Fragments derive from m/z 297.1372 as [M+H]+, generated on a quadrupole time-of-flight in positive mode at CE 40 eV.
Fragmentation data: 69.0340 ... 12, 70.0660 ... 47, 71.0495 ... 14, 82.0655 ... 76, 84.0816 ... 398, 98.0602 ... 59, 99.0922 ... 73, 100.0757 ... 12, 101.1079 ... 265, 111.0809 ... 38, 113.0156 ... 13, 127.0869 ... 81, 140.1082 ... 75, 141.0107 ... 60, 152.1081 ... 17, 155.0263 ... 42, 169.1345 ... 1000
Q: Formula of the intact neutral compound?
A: C15H21ClN2O2
Q: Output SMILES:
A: c1ccc(Cl)c(OCCCC(=O)N2CCC(CN)C2)c1
